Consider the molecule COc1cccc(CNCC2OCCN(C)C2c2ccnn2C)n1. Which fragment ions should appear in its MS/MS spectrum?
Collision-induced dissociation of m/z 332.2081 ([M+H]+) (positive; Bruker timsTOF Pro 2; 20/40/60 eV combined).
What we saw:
77.0393:57[C6H5+] 79.0425:22[C5H5N+] 79.0551:30 92.0503:34[C6H6N+] 94.0659:50[C6H8N+] 107.0375:47 112.0764:22[C6H10NO+] 122.0608:728[C7H8NO+] 125.0721:231[C6H9N2O+] 151.0874:999[C8H11N2O+] 182.1295:210[C9H16N3O+] 194.1296:120[C10H16N3O+] 332.2085:509[C17H26N5O2+]
